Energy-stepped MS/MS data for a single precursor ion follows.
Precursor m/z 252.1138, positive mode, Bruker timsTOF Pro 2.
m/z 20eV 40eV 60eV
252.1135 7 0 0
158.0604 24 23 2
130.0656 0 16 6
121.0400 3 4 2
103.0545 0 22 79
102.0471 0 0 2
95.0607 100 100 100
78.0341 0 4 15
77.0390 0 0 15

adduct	[M+H]+
formula	C15H13N3O
smiles	Cc1ccc2cc(C(=O)Nc3ccncc3)[nH]c2c1
